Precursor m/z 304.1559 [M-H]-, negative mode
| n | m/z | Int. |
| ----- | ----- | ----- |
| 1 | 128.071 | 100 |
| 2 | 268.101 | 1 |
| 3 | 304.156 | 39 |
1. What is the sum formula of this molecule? C17H23NO4
2. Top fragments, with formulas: 128.071 C6H10NO2-
3. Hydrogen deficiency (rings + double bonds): 7
4. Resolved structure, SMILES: CC(C)Oc1cccc(CC(=O)N2CCC(C(=O)O)CC2)c1
5. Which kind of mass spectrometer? Bruker timsTOF Pro 2
6. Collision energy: 20 eV
7. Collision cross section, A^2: 187.9
